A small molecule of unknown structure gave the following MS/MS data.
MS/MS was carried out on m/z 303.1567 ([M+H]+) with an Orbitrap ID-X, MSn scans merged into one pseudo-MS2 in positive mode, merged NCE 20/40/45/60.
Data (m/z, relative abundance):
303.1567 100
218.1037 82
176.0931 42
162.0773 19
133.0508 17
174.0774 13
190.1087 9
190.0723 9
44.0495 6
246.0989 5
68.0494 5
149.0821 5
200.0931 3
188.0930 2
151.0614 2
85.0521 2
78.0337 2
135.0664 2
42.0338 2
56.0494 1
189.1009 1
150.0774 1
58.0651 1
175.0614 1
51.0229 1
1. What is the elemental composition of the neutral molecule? C14H18N6O2
2. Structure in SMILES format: Cn1ncc2c(N3CCOC(C(=O)NC4CC4)C3)ncnc21
